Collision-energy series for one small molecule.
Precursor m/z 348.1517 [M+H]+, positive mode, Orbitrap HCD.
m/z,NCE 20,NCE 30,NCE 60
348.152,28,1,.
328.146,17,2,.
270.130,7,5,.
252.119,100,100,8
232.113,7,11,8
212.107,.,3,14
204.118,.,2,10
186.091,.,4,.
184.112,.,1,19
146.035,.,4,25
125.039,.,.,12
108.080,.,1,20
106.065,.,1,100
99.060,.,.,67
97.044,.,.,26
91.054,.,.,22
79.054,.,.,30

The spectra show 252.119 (C14H16F2NO+) as the strongest signal at low energy, with 106.065 (C7H8N+) taking its place at high energy.
- State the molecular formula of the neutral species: C18H19F2N3O2
- Which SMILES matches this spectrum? O=C(Nc1cccc(Cn2cccnc2=O)c1)C1CCCC(F)(F)C1
- Putative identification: 3,3-difluoro-N-{3-[(2-oxo-1,2-dihydropyrimidin-1-yl)methyl]phenyl}cyclohexane-1-carboxamide
